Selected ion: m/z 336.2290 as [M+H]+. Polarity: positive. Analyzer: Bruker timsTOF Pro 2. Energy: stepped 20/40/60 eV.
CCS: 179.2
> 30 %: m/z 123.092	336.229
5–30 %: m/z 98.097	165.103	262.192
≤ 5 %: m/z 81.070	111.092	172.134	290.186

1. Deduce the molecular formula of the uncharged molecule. C18H29N3O3
2. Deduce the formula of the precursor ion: C18H30N3O3+
3. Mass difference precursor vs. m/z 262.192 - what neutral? C3H6O2
4. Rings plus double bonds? 6
5. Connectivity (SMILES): CCOC(=O)C1(NC(=O)CCc2c(C)nn(C)c2C)CCCCC1
6. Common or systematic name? ethyl 1-[3-(1,3,5-trimethyl-1H-pyrazol-4-yl)propanamido]cyclohexane-1-carboxylate
